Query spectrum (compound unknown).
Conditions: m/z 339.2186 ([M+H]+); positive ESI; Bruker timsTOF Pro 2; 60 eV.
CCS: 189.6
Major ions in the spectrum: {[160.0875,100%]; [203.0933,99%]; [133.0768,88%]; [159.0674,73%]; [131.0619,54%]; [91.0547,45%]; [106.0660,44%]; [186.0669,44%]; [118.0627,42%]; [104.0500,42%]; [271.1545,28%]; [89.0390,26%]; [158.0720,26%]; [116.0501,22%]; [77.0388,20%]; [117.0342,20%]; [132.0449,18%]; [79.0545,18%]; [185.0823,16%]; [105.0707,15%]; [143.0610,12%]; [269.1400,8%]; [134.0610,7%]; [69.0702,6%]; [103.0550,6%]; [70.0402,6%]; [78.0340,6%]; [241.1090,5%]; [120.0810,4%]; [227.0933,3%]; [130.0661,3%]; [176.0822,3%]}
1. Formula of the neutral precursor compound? C20H26N4O
2. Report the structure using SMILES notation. c1(C(=O)N(C2CCCC2)C2CCCC2)ccc(-n2cncn2)c(C)c1
